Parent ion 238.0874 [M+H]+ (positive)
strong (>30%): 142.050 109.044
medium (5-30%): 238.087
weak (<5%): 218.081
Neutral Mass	237.0801
Candidate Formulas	C12H12FNO3 (0.0 ppm), C10H14F3NS (+0.9 ppm), C7H13ClFN5O (+3.6 ppm); 8 CHNOPSFCl formulas within 5 ppm
Formula	C12H12FNO3
Diagnostic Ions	109.044 = fluorobenzyl
Smiles	O=C(O)C1CC(=O)N(Cc2ccccc2F)C1
Instrument	Orbitrap ID-X
Collision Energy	20% (normalized)
